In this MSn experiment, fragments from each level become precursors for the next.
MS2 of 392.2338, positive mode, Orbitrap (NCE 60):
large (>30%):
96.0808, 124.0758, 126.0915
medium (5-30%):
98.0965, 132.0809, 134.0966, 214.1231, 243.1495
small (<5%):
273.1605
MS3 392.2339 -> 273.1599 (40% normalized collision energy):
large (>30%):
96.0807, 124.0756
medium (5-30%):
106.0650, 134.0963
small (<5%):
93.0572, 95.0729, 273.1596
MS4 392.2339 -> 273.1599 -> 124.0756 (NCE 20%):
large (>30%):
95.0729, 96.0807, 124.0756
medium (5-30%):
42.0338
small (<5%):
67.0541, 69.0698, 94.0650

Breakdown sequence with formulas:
C24H30N3O2+ -(C8H9N)-> C16H21N2O2+ -(C9H11NO)-> C7H10NO+
ADDUCT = [M+H]+
FORMULA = C24H29N3O2
SMILES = Cc1cc(C)cc(NC(=O)CN2CCC(C(=O)N3CCc4ccccc43)CC2)c1
